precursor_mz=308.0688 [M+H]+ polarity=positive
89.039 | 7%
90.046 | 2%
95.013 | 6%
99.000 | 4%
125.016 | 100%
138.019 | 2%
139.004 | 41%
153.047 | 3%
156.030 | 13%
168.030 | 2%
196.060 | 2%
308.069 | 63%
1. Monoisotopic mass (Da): 307.0611
2. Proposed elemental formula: C15H14ClNO4
3. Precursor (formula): C15H15ClNO4+
4. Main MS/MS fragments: 156.030 C6H6NO4+; 139.004 C6H3O4+; 125.016 C7H6Cl+; 95.013 C5H3O2+; 89.039 C7H5+
5. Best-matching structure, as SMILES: O=C(O)c1ccc(C(=O)NCCCc2ccccc2Cl)o1
6. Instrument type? Bruker timsTOF Pro 2
7. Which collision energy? stepped 20/40/60 eV
8. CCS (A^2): 166.2
